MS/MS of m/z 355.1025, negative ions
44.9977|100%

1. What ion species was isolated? [M+HCOO]-
2. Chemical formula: C14H13F3N4O
3. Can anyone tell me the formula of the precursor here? C15H14F3N4O3-
4. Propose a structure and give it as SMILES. O=C(c1ccc(C(F)(F)F)nc1)N1CC(Cn2ccnc2)C1
5. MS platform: Orbitrap ID-X
6. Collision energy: 60% (normalized)
